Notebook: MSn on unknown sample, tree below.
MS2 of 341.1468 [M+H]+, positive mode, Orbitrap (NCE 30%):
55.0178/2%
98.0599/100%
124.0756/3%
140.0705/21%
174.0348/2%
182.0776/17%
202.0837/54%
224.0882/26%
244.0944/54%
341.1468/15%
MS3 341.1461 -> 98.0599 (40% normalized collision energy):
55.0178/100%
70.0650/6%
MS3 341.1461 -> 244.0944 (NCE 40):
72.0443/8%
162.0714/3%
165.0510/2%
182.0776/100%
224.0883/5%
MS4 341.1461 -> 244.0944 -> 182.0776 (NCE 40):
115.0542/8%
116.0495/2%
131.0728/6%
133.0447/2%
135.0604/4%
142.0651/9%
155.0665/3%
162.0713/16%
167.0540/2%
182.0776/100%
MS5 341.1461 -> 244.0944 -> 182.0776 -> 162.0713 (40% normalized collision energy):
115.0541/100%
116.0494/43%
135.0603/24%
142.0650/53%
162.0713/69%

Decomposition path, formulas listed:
C17H20F3N2O2+ -(C12H12F3NO)-> C5H8NO+
C17H20F3N2O2+ -(C5H7NO)-> C12H13F3NO+ -(C2H3FO)-> C10H10F2N+ -(FH)-> C10H9FN+
{"formula": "C17H19F3N2O2", "smiles": "O=C1CCCC(CC(=O)N2CCc3cccc(C(F)(F)F)c3C2)N1"}
